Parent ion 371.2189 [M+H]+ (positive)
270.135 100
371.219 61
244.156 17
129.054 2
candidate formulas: C19H26N6O2 (-0.3 ppm), C17H35ClO6 (-1.6 ppm), C14H29F3N6S (-2.8 ppm); 24 CHNOPSFCl formulas within 5 ppm
formula: C19H26N6O2
fragments: 270.135 C14H16N5O+; 244.156 C13H18N5+
smiles: N(C(=O)N1CCC(c2nnc3ccc(C4CC4)nn23)CC1)C1CCOCC1
instrument: Orbitrap ID-X
collision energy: NCE 20
